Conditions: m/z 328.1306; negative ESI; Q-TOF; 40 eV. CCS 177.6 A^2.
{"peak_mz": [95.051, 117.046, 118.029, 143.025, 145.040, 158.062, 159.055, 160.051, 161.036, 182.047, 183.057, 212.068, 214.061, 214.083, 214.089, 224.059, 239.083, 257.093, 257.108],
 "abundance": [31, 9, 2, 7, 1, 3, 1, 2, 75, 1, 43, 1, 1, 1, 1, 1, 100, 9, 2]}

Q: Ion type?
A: [M-H]-
Q: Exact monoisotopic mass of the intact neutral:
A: 329.1376
Q: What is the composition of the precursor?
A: C17H18N3O4-
Q: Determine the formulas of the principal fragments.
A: 257.093 C14H13N2O3-, 239.083 C14H11N2O2-, 183.057 C11H7N2O-, 161.036 C8H5N2O2-, 158.062 C10H8NO-, 143.025 C8H3N2O-, 117.046 C7H5N2-, 95.051 C6H7O-
Q: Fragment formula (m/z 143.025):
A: C8H3N2O-
Q: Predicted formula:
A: C17H19N3O4
Q: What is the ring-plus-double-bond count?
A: 10
Q: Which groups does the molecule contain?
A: amide, benzene ring, furan
Q: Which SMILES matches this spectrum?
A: CCc1ccc(C(=O)Nc2ccccc2C(=O)NCCC(N)=O)o1
